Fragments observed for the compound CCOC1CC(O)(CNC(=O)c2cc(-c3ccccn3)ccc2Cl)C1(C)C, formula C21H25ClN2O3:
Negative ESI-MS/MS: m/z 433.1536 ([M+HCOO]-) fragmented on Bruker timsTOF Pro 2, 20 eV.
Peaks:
ProductMz | Abundance | Ion
305.129 | 15 | C19H17N2O2-
341.107 | 35 | C19H18ClN2O2-
351.172 | 10 | C21H23N2O3-
387.148 | 100 | C21H24ClN2O3-
Collision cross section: 207.0
